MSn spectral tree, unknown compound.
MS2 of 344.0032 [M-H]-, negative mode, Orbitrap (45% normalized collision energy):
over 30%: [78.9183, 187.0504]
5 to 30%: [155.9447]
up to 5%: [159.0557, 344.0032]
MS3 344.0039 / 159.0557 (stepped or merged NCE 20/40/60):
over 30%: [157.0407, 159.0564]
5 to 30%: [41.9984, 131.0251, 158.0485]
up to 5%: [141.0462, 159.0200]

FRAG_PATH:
C15H11BrN3O2-, minus C6H4BrNO gives C9H7N2O-
1. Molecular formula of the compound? C15H12BrN3O2
2. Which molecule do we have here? 5-BROMO-N-(2-OXO-1,2,3,4-TETRAHYDROQUINOLIN-6-YL)PYRIDINE-3-CARBOXAMIDE
3. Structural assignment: O=C1CCc2cc(NC(=O)c3cncc(Br)c3)ccc2N1
